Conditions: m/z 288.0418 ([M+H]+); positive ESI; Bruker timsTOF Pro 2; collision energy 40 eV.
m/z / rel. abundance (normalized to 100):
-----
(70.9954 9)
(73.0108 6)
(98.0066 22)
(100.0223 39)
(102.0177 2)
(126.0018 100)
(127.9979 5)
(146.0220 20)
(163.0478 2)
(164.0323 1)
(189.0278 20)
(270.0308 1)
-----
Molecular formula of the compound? C11H8F3N3OS. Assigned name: 4-methyl-N-[4-(trifluoromethyl)pyridin-2-yl]-1,3-thiazole-5-carboxamide. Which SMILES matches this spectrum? Cc1ncsc1C(=O)Nc1cc(C(F)(F)F)ccn1.
